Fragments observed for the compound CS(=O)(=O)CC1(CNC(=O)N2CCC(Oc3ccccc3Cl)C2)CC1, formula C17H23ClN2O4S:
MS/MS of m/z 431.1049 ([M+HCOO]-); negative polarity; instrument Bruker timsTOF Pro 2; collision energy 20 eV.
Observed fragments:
385.100 999
126.995 520
431.104 79
257.096 75
